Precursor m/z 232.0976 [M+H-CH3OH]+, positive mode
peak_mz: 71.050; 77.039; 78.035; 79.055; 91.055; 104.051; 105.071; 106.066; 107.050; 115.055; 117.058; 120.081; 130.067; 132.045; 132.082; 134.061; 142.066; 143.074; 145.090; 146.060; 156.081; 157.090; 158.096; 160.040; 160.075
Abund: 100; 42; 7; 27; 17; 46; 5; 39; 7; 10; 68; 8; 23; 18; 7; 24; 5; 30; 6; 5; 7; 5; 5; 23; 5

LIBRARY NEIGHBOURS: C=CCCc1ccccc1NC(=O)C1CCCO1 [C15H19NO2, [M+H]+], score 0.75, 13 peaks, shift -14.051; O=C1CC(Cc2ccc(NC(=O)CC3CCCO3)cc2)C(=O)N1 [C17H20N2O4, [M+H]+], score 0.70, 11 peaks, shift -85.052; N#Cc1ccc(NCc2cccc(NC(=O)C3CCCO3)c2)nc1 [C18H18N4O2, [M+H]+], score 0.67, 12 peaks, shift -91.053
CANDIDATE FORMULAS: C14H17NO4 (+3.0 ppm), C12H19F2NOS (+3.8 ppm), C5H16F3N7S (+9.7 ppm), C11H21NO4S (-9.8 ppm); 16 CHNOPSFCl formulas within 10 ppm
FORMULA: C14H17NO4
PRECURSOR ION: C13H14NO3+
DIAGNOSTIC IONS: 77.039 = phenyl
SMILES: COC(=O)c1ccc(C)c(NC(=O)C2CCCO2)c1
INSTRUMENT: Bruker timsTOF Pro 2
COLLISION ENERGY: 40 eV
CCS: 150.3
